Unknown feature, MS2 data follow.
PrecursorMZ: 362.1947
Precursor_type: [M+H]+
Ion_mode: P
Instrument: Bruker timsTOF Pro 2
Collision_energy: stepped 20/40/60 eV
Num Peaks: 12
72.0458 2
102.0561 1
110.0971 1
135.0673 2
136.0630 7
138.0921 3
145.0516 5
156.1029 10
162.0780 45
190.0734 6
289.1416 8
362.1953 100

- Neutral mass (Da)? 361.1862
- Key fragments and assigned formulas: 289.1416 C13H17N6O2+; 190.0734 C8H8N5O+; 162.0780 C7H8N5+; 156.1029 C8H14NO2+; 136.0630 C5H6N5+
- Neutral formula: C16H23N7O3
- Candidate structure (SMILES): CC(C(=O)NCC1CCC(C(=O)N(C)C)O1)n1cnc2c(N)ncnc21
- Give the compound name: 5-{[2-(6-amino-9H-purin-9-yl)propanamido]methyl}-N,N-dimethyloxolane-2-carboxamide
